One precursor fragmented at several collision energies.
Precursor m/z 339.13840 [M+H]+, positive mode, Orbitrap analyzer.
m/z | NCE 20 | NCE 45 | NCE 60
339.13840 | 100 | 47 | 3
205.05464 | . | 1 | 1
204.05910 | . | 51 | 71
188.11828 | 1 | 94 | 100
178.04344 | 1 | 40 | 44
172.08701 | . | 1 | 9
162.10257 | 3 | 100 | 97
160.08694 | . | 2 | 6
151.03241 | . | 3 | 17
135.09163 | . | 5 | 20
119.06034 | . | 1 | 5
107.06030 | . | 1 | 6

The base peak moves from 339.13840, C17H19N6S+, at the lowest energy to 188.11828, C11H14N3+, at the highest.
FORMULA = C17H18N6S
SMILES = c1cc2sc(N3CCN(c4ncnc5c4CCC5)CC3)nc2cn1
